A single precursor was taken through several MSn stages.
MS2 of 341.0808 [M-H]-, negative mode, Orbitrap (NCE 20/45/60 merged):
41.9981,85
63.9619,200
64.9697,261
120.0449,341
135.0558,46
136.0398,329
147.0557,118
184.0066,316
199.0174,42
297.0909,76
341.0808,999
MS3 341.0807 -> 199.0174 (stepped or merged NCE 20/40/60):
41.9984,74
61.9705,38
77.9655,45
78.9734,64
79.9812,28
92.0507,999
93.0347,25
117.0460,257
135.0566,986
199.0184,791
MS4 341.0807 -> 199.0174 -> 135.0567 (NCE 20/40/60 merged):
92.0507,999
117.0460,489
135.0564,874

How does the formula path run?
C14H17N2O6S- -(C7H10O3)-> C7H7N2O3S-
Give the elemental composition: C14H18N2O6S
Elucidated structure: COC1(C(=O)O)CCN(S(=O)(=O)c2ccc(C(N)=O)cc2)CC1
